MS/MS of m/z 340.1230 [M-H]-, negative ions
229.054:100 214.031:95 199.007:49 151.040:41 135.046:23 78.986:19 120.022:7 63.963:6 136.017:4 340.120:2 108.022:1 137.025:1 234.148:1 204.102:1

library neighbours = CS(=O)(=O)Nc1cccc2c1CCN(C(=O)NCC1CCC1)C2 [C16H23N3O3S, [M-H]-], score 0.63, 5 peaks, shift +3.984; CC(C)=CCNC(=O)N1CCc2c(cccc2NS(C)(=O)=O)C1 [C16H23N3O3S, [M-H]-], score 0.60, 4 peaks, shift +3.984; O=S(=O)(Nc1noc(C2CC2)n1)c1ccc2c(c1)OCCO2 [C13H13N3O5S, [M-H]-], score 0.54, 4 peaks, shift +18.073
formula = C16H23NO5S
smiles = COc1cc(C)c(S(=O)(=O)CC(=O)NC2CCCC2)cc1OC
name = N-cyclopentyl-2-(4,5-dimethoxy-2-methylbenzenesulfonyl)acetamide
instrument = Bruker timsTOF Pro 2
collision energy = stepped 20/40/60 eV
ccs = 182.2
